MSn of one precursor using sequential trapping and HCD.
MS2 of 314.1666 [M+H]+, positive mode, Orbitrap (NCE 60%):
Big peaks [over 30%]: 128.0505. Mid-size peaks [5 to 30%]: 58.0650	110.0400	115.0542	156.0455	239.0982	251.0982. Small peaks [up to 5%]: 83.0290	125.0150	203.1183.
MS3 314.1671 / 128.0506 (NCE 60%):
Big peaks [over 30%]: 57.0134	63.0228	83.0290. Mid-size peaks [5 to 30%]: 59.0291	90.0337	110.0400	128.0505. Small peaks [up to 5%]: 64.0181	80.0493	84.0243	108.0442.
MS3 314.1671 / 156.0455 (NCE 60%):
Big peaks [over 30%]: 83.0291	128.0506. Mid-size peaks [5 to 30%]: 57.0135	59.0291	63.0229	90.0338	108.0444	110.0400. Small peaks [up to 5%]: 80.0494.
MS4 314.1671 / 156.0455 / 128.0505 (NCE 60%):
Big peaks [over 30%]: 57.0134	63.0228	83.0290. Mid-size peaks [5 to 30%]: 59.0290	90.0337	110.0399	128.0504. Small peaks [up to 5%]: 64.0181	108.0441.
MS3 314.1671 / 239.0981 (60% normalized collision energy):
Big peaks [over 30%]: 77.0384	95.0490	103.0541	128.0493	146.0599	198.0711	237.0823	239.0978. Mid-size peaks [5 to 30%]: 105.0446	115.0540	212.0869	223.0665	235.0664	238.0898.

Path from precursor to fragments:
C18H21FN3O+, minus C8H15FN2 gives C10H6NO+, minus CO gives C9H6N+
C18H21FN3O+, minus C3H9NO gives C15H12FN2+
{"formula": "C18H20FN3O", "smiles": "CCN1CCc2c(cccc2NC(=O)c2ccc(F)c(C)n2)C1"}
